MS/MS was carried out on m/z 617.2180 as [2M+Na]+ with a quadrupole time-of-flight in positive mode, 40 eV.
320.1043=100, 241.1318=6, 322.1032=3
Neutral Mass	297.1147
Formula	C13H19N3O3S
Smiles	N(C(=O)C(C)(C)C)c1ccc2c(c1)N(S(N)(=O)=O)CC2
